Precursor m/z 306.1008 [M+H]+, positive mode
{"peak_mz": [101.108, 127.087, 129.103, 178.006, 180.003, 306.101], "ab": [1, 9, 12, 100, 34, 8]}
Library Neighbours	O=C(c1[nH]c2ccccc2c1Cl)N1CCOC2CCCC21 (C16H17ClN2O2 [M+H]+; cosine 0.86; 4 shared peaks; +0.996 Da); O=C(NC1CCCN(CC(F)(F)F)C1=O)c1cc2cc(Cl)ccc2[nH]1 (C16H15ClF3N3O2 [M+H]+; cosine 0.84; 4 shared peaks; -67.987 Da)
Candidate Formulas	C15H16ClN3O2 (+1.4 ppm), C8H18F3N5S2 (-6.7 ppm), C13H15ClF3N3 (+9.4 ppm); 50 CHNOPSFCl formulas within 10 ppm
Formula	C15H16ClN3O2
Smiles	c1cc2[nH]c(C(=O)N3CCCN(C)C(=O)C3)cc2cc1Cl
Name	4-(5-chloro-1H-indole-2-carbonyl)-1-methyl-1,4-diazepan-2-one
Instrument	Bruker timsTOF Pro 2
Collision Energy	20 eV
Ccs	169.3
